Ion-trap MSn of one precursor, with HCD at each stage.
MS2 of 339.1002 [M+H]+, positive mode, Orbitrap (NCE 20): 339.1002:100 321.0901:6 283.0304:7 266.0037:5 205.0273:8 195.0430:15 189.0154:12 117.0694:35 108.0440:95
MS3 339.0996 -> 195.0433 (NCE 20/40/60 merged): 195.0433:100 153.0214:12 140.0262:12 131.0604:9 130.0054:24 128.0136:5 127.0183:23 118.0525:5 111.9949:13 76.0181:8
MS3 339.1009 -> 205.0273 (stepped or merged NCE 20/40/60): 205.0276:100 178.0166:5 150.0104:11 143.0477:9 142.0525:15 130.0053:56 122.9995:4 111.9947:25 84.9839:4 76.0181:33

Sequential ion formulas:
C18H16ClN4O+ -(C10H8O)-> C8H8ClN4+
C18H16ClN4O+ -(C9H10O)-> C9H6ClN4+
{"formula": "C18H15ClN4O", "smiles": "c1cc(NC(=O)C2CCc3ccccc32)nn1-c1ncccc1Cl"}
